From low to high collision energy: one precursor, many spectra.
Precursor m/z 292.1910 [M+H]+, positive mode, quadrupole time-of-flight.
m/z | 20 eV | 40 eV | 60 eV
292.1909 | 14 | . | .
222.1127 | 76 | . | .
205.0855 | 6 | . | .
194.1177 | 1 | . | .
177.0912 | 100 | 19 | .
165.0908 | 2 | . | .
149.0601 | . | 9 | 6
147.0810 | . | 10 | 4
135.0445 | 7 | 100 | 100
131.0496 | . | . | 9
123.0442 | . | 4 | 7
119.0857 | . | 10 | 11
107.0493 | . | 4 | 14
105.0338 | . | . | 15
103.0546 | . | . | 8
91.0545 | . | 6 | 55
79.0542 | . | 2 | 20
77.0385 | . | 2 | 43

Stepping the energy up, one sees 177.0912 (C11H13O2+) lose its lead to 135.0445 (C8H7O2+).
fragments: 222.1127 C12H16NO3+, 177.0912 C11H13O2+, 147.0810 C10H11O+, 135.0445 C8H7O2+, 119.0857 C9H11+, 107.0493 C7H7O+, 105.0338 C7H5O+, 91.0545 C7H7+
formula: C17H25NO3
smiles: CCC(C)(C)NC(=O)COc1cccc2c1OC(C)(C)C2
name: 2-[(2,2-dimethyl-2,3-dihydro-1-benzofuran-7-yl)oxy]-N-(2-methylbutan-2-yl)acetamide
